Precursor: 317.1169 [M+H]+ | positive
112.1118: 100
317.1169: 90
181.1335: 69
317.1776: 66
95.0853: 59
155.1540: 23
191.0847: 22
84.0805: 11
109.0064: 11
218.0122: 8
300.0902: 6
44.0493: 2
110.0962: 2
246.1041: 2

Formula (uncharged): C13H20N2O5S. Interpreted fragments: 300.0902 C13H18NO5S+; 218.0122 C7H8NO5S+; 191.0847 C7H15N2O2S+; 112.1118 C7H14N+; 95.0853 C7H11+; 84.0805 C5H10N+. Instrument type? Orbitrap ID-X. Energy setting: 20% (normalized).
